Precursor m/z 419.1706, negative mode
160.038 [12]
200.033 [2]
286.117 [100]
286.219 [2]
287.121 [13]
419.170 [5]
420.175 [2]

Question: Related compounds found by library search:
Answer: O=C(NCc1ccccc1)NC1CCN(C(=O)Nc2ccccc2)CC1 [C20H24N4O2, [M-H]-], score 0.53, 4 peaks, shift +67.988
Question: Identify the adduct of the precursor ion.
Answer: [M-H]-
Question: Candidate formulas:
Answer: C21H23F3N4O2 (+1.3 ppm), C15H26ClFN8O3 (-5.2 ppm), C13H24F4N6O5 (+8.2 ppm), C19H25FN6O2S (+8.3 ppm); 152 CHNOPSFCl formulas within 10 ppm
Question: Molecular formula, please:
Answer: C21H23F3N4O2
Question: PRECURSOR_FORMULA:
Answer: C21H22F3N4O2-
Question: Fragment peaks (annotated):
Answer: 286.117 C13H15F3N3O-, 160.038 C7H5F3N-
Question: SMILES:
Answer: O=C(CN1CCN(C(=O)NCc2ccccc2)CC1)Nc1ccccc1C(F)(F)F
Question: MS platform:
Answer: Bruker timsTOF Pro 2
Question: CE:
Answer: 20/40/60 eV combined
Question: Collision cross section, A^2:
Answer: 199.2
